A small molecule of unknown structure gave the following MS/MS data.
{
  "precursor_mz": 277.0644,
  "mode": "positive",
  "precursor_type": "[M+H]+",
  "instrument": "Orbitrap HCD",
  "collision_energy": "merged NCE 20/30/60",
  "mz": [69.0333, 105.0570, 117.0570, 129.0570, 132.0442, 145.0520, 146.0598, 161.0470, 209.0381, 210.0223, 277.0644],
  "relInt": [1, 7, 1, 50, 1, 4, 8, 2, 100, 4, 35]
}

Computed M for [M+H]+: 277.0644 - 1.0073 = 276.0571
formula_candidates=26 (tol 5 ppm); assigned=C13H12N2O3S; error=+0.9 ppm; rdbe=9
Here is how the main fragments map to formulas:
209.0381 C9H9N2O2S+, loss of C4H4O
129.0570 C9H7N+, loss of C4H6NO3S
Bond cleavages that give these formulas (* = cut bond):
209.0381 *NS(=O)(=O)c1cccc2ncccc12
129.0570 *c1cccc2ncccc12
In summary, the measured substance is O=C(NS(=O)(=O)c1cccc2ncccc12)C1CC1, of composition C13H12N2O3S.
